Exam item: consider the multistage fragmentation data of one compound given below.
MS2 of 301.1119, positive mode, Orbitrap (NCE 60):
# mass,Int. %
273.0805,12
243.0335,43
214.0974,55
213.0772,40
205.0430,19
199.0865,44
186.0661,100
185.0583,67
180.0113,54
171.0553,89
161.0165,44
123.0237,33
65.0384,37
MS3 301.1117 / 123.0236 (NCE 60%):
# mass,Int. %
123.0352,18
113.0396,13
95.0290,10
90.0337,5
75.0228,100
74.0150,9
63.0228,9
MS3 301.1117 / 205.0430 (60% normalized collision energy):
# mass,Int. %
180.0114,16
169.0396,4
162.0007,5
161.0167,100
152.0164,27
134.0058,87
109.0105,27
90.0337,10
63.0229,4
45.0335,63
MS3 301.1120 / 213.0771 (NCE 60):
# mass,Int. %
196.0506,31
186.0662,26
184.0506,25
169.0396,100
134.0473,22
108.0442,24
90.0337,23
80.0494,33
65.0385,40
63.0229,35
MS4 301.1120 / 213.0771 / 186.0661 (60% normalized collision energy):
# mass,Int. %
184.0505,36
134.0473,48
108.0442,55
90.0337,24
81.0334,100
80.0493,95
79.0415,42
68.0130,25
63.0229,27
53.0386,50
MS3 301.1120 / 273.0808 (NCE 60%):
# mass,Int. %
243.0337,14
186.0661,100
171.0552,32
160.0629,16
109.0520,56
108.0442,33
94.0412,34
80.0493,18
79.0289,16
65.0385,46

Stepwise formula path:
C15H17N4OS+, minus C4H8S gives C11H9N4O+, minus CHN gives C10H8N3O+
C15H17N4OS+, minus C2H4 gives C13H13N4OS+
Adduct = [M+H]+
Formula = C15H16N4OS
Smiles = CCOc1ccc(-c2ccc3nnc(SCC)n3n2)cc1
